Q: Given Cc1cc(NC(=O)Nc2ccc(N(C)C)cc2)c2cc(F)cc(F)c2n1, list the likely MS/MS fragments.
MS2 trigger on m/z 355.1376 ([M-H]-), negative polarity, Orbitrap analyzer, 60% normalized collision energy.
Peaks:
153.0269 10
173.0519 5
193.0581 100
